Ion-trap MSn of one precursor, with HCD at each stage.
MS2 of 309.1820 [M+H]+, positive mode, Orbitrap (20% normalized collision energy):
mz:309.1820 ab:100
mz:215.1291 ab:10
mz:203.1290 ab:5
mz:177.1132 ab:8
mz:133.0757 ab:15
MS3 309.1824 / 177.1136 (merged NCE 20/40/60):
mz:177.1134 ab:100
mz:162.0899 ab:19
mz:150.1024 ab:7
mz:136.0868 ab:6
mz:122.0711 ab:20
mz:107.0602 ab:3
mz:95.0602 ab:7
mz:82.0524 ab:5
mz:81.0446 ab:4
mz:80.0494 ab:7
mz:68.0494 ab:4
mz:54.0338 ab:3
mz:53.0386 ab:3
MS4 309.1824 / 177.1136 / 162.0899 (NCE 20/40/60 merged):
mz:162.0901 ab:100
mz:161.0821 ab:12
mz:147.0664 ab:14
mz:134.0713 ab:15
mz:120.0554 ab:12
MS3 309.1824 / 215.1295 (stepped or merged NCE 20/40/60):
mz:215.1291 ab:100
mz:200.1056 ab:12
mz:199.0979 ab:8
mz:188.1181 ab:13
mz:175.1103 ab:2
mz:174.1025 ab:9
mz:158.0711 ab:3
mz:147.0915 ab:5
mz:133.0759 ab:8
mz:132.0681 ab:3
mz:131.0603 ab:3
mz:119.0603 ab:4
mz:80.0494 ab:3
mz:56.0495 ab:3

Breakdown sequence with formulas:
C17H21N6+, minus C8H8N2 gives C9H13N4+, minus CH3 gives C8H10N4+
C17H21N6+, minus C5H6N2 gives C12H15N4+
FORMULA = C17H20N6
SMILES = Cc1cc(N(C)C2CN(c3ccccn3)C2)n2nc(C)cc2n1
